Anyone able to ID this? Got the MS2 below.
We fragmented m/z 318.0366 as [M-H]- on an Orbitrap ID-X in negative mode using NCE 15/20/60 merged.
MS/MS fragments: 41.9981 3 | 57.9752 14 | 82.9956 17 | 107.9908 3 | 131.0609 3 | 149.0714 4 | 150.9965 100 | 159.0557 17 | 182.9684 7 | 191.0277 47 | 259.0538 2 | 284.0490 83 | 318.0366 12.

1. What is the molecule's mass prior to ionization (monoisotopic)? 319.0449
2. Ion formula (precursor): C14H12N3O2S2-
3. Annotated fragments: 191.0277 C9H7N2OS-; 82.9956 C4H3S-; 57.9752 CNS-
4. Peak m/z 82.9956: C4H3S-
5. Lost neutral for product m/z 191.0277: C5H5NOS
6. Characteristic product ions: 41.9981 = cyanate
7. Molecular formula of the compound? C14H13N3O2S2
8. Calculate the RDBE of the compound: 10
9. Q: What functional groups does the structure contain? amide, benzene ring, thiophene
10. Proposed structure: Cc1cccc(C(=O)NNC(=S)NC(=O)c2cccs2)c1
